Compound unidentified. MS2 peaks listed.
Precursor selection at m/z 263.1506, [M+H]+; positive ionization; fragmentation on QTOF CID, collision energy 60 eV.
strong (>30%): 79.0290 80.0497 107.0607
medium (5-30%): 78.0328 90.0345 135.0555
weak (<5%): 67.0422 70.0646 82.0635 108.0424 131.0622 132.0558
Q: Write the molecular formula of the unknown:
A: C13H18N4O2
Q: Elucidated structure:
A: N1(C)CC(NC(=O)c2cncnc2CC)CCC1=O
